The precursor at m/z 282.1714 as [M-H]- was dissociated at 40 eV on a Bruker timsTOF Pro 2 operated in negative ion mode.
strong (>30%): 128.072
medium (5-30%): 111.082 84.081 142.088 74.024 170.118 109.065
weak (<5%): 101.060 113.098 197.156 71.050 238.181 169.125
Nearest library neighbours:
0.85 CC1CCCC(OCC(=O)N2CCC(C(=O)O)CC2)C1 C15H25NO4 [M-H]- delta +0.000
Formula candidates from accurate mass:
C15H25NO4 (+1.1 ppm), C16H26FNS (+5.9 ppm), C13H24F3NO2 (+9.8 ppm); 11 CHNOPSFCl formulas within 10 ppm
From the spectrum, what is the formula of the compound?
C15H25NO4
What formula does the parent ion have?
C15H24NO4-
Main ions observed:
142.088 C7H12NO2-, 128.072 C6H10NO2-, 111.082 C7H11O-, 84.081 C5H10N-, 74.024 C2H4NO2-
Which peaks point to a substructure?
74.024 = glycinate
Degree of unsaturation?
4
Best-matching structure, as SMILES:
CC1CCC(OCC(=O)NC(C)(C(=O)O)C2CC2)CC1
